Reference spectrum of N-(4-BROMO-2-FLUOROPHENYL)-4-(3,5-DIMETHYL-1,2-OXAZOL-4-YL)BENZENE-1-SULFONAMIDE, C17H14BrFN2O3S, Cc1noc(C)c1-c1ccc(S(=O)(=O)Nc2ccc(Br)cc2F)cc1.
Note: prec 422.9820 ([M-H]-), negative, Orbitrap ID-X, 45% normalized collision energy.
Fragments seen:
{"mzs": [78.9182, 171.0681, 172.0759, 186.9429, 187.9508, 264.0694, 343.9958, 381.9547],
 "intensities": [100, 40, 42, 21, 39, 19, 22, 33],
 "assignment": ["Br-", "C11H9NO-", "C11H10NO-", "", "C6H4BrFN-", "", "", ""]}
